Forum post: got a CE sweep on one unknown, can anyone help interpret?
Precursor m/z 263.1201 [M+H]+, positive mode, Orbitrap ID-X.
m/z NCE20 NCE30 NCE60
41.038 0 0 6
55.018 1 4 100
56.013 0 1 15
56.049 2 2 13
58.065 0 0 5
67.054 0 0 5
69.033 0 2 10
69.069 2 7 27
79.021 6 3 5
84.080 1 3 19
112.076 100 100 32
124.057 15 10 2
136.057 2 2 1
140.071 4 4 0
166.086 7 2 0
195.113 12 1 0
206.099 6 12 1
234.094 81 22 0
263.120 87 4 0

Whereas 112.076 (C6H10NO+) is the most intense fragment under gentle conditions, 55.018 (C3H3O+) prevails under harsh ones.
fragments	234.094 C10H14F2NO3+; 206.099 C9H14F2NO2+; 195.113 C10H15N2O2+; 124.057 C4H8F2NO+; 112.076 C6H10NO+; 84.080 C5H10N+; 69.069 C5H9+; 56.049 C3H6N+
formula	C11H16F2N2O3
smiles	CC1(C(=O)N2CC(OC(F)F)C2)CCC(=O)NC1
